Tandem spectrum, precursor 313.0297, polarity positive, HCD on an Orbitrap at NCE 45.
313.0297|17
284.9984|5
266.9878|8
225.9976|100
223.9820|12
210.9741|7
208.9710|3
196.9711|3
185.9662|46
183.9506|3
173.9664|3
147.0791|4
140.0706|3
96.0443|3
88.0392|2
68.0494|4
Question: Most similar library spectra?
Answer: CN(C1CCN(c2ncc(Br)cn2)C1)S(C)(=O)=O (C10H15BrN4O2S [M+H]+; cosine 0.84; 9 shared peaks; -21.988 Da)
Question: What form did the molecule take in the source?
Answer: [M+H]+
Question: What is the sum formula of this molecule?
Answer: C11H13BrN4O2
Question: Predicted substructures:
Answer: carbamate; pyrrolidine; pyrimidine; aryl bromide
Question: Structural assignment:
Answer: O=C1OCCN1C1CCN(c2ncc(Br)cn2)C1
